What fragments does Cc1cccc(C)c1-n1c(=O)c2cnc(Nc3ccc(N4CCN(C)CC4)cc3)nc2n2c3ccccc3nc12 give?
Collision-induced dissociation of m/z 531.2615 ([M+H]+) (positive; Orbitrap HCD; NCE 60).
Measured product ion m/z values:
abundant [30-100%]:
58.065 70.065
less abundant [5-30%]:
105.070 474.205 72.081 134.084 446.175 119.073 118.065 472.190 56.049 531.262
